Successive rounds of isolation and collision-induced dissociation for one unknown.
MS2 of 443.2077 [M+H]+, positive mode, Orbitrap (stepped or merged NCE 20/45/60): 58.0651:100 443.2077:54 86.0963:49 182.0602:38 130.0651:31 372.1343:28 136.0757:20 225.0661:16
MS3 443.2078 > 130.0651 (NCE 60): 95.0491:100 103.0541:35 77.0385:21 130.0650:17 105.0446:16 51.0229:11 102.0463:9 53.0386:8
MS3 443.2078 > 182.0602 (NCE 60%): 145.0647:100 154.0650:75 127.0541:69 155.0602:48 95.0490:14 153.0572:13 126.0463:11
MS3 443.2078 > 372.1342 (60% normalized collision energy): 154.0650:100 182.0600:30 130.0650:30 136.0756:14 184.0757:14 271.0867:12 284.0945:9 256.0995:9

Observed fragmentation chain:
C26H27N4O3+ -(C17H19N3O3)-> C9H8N+
C26H27N4O3+ -(C4H9N)-> C22H18N3O3+
What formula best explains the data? C26H26N4O3. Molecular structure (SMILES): COc1ccc2c(c1)c(C1=C(c3c[nH]c4ccccc34)C(=O)NC1=O)cn2CCCN(C)C.
